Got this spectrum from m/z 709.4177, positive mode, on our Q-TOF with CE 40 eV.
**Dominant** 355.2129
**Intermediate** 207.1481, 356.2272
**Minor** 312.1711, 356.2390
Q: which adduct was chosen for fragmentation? [2M+H]+
What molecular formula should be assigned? C20H26N4O2
Exercise: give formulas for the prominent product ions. 355.2129 C20H27N4O2+, 312.1711 C18H22N3O2+, 207.1481 C12H19N2O+
Which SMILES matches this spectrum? c1ccccc1OCCN1CCN(C(=O)C2CCc3[nH]ncc3C2)CC1
